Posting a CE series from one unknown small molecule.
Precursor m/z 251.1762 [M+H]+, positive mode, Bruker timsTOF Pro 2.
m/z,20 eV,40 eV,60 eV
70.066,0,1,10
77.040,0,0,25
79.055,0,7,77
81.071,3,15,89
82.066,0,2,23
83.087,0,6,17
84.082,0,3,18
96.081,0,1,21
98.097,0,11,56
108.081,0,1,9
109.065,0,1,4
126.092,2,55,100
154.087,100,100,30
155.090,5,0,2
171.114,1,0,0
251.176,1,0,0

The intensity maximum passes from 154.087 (C8H12NO2+) at low energy to 126.092 (C7H12NO+) at high energy.
1. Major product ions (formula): 154.087 C8H12NO2+, 126.092 C7H12NO+, 98.097 C6H12N+, 96.081 C6H10N+, 84.082 C5H10N+, 83.087 C6H11+, 82.066 C5H8N+, 81.071 C6H9+
2. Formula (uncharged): C14H22N2O2
3. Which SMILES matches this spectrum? O=C(CC1CCCCNC1=O)NC1C=CCCC1
